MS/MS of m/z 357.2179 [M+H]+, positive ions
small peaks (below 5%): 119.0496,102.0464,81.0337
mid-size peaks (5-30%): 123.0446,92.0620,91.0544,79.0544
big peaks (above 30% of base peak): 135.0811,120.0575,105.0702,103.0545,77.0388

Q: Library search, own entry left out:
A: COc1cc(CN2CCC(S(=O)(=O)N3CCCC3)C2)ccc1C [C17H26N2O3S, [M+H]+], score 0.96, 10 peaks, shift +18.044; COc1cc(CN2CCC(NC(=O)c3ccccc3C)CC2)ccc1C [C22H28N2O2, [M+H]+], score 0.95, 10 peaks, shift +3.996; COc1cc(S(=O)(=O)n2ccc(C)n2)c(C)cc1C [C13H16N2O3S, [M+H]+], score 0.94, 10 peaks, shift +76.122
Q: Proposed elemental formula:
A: C21H28N2O3
Q: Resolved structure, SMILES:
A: COc1cc(CN2CCC(NC(=O)c3cc(C)oc3C)CC2)ccc1C
Q: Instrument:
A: Bruker timsTOF Pro 2
Q: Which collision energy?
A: 60 eV
Q: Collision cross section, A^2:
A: 191.6
